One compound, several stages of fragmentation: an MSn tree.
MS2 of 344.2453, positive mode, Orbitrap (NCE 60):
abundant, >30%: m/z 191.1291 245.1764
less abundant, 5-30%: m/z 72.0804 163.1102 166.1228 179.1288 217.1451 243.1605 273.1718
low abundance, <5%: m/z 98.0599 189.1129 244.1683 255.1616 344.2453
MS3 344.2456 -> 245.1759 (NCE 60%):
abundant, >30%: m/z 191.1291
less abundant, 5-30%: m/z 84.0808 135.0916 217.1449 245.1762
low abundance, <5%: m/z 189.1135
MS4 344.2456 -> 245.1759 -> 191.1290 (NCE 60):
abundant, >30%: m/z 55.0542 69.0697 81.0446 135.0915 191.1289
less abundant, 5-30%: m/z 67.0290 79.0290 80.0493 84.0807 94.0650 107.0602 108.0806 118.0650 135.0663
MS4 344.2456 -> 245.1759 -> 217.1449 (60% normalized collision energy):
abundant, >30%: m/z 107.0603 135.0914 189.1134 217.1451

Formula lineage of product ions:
C19H30N5O+ -(C5H9NO)-> C14H21N4+ -(C4H6)-> C10H15N4+
C19H30N5O+ -(C5H9NO)-> C14H21N4+ -(C2H4)-> C12H17N4+
1. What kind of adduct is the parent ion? [M+H]+
2. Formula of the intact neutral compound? C19H29N5O
3. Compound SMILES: O=C(C1CCN(c2cc(N3CCCCC3)ncn2)CC1)N1CCCC1
